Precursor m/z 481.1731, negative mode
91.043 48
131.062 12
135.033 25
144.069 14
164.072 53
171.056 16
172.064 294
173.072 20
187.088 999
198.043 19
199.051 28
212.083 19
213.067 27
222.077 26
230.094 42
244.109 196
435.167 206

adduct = [M+HCOO]-
formula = C23H24N4O5
smiles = CCOC(=O)c1cccc(NC(=O)Cn2c(=O)c(CCC(=O)NC)nc3ccccc32)c1
name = ETHYL 3-(2-{3-[2-(METHYLCARBAMOYL)ETHYL]-2-OXO-1,2-DIHYDROQUINOXALIN-1-YL}ACETAMIDO)BENZOATE
instrument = Orbitrap ID-X, MSn scans merged into one pseudo-MS2
collision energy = merged NCE 15/20/40/60
